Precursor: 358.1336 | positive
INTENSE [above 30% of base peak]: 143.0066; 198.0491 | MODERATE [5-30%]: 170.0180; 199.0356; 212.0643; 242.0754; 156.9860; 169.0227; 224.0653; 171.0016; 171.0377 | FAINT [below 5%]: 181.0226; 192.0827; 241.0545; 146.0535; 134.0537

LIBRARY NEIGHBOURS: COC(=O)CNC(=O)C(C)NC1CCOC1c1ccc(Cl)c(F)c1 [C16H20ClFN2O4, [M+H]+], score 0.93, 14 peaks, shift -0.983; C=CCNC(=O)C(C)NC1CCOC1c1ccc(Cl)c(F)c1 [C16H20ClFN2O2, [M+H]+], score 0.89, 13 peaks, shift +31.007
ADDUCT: [M+H]+
CANDIDATE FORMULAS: C15H13F2N9 (+0.4 ppm), C17H19N5O2S (+1.1 ppm), C16H21ClFN3O3 (+2.2 ppm); 76 CHNOPSFCl formulas within 10 ppm
FORMULA: C16H21ClFN3O3
FRAGMENTS: 198.0491 C10H10ClFN+; 170.0180 C8H6ClFN+; 143.0066 C7H5ClF+
NAME: rac-1-(2-{[(2R,3S)-2-(4-chloro-3-fluorophenyl)oxolan-3-yl]amino}propanoyl)-3-ethylurea
SMILES: CCNC(=O)NC(=O)C(C)NC1CCOC1c1ccc(Cl)c(F)c1
INSTRUMENT: Bruker timsTOF Pro 2
COLLISION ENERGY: 40 eV
CCS: 182.5
